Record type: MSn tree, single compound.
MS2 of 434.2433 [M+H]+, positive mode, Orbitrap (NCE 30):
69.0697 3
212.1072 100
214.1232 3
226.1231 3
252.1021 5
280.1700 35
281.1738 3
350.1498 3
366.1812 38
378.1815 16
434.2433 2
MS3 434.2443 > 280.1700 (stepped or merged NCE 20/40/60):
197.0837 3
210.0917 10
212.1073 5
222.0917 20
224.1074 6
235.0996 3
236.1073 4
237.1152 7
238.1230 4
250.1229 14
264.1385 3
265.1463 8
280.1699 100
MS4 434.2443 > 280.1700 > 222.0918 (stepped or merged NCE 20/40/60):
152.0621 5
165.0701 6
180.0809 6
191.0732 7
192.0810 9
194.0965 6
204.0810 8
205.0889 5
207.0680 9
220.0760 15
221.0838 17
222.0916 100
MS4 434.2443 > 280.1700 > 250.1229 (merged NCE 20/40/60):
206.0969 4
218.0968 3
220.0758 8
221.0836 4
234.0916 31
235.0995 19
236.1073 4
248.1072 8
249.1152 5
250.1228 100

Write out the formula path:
C26H32N3O3+ -(C7H10N2O2)-> C19H22NO+ -(C4H10)-> C15H12NO+
C26H32N3O3+ -(C7H10N2O2)-> C19H22NO+ -(C2H6)-> C17H16NO+
Formula: C26H31N3O3
Name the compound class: Benzopyrans / 1-benzopyrans
Elucidated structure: C(=C)C(C)(C)c1[nH]c2cc3c(cc2c1CC1NC(=O)C2CCCN2C1=O)C=CC(C)(C)O3
What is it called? Asperversiamide F
